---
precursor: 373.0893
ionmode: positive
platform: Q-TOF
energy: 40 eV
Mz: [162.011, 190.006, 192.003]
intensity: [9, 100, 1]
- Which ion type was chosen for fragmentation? [M+H]+
- Which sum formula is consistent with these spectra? C18H17ClN4OS
- Sum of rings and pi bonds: 12
- Annotation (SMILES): Cc1csc(N2CCN(C(=O)c3ccc(Cl)c4cccnc34)CC2)n1
